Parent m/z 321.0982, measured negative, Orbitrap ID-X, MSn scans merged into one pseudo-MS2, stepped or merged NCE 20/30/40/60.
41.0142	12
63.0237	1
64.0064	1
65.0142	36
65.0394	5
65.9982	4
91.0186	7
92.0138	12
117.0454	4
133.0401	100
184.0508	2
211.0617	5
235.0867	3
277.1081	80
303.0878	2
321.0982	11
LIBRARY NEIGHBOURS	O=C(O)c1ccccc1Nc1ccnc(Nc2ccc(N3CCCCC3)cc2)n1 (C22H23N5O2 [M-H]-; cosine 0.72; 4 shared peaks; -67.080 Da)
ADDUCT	[M-H]-
CANDIDATE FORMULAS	C12H15ClN8O (-0.8 ppm), C13H18F3N2O2P (-1.0 ppm), C17H14N4O3 (-3.5 ppm); 33 CHNOPSFCl formulas within 5 ppm
FORMULA	C17H14N4O3
SMILES	O=C(O)c1ccccc1Nc1ccnc(Nc2cccc(O)c2)n1
NAME	4-anilinopyrimidine 8c
